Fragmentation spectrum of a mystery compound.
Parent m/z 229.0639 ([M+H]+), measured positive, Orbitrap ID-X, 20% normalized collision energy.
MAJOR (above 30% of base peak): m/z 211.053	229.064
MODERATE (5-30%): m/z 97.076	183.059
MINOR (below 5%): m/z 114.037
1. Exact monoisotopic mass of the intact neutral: 228.0569
2. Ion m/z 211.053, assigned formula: C9H11N2O2S+
3. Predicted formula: C9H12N2O3S
4. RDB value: 5
5. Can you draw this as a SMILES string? O=C(O)CC1SC(N2CCCC2)=NC1=O
